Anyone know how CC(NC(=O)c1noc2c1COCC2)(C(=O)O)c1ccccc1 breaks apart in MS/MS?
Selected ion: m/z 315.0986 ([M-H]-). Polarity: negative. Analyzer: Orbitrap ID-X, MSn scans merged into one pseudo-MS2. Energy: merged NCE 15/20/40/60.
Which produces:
<peaks>
40.019	15 [C2H2N-]
41.998	22 [CNO-]
118.066	25 [C8H8N-]
122.025	10 [C6H4NO2-]
146.061	14 [C9H8NO-]
183.056	36 [C11H7N2O-]
198.080	15 [C12H10N2O-]
198.092	11
226.075	87 [C13H10N2O2-]
238.075	31 [C14H10N2O2-]
241.098	100 [C14H13N2O2-]
253.098	24 [C15H13N2O2-]
</peaks>
